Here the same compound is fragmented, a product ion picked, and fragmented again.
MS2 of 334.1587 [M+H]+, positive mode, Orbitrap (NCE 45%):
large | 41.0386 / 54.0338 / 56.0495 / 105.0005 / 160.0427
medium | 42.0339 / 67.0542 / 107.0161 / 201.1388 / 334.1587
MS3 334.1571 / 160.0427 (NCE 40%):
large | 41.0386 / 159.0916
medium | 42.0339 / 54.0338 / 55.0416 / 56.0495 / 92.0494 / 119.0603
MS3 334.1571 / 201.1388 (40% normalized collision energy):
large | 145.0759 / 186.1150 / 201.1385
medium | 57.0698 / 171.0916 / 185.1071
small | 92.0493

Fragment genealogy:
C17H24N3O2S+, minus C11H14N2 gives C6H10NO2S+
C17H24N3O2S+, minus C4H7NO2S gives C13H17N2+
FORMULA: C17H23N3O2S
NAME: 2-tert-butyl-1-[1-(cyclopropanesulfonyl)azetidin-3-yl]-1H-1,3-benzodiazole
SMILES: CC(C)(C)c1nc2ccccc2n1C1CN(S(=O)(=O)C2CC2)C1
